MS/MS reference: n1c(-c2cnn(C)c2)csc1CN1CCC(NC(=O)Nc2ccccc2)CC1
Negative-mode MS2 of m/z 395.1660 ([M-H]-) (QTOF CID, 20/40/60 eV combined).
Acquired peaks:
92.0507 100 C6H6N-
137.0172 7 C6H5N2S-
230.0958 9
302.1001 7
302.1088 26 C14H16N5OS-
302.1353 4
395.1681 18 C20H23N6OS-
